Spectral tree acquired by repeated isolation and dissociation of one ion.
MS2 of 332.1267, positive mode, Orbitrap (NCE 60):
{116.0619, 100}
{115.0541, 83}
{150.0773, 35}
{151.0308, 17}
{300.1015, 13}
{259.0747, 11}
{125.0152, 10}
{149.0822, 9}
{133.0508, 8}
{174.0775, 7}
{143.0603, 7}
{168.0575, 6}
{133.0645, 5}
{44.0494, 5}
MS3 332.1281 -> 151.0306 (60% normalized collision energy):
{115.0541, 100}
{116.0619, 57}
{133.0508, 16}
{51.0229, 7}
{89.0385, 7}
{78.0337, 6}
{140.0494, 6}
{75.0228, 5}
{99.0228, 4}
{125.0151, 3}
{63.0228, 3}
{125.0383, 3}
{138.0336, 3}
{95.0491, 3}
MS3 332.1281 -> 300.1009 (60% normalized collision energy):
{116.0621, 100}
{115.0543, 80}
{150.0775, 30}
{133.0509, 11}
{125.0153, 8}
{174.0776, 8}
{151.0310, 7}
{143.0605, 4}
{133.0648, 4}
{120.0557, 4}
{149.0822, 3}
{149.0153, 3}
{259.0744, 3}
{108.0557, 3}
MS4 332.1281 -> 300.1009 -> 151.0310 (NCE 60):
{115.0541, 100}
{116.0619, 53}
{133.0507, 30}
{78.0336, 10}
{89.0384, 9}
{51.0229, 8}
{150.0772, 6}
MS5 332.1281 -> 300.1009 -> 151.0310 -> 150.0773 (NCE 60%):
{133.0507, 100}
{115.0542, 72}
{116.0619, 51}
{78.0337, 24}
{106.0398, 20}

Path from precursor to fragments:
C16H19ClN5O+ -(C7H11N5O)-> C9H8Cl+
C16H19ClN5O+ -(CH4O)-> C15H15ClN5+ -(C6H7N5)-> C9H8Cl+
{"adduct": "[M+H]+", "formula": "C16H18ClN5O", "smiles": "COC(C)(CNc1ncnc2c1cnn2C)c1cccc(Cl)c1"}
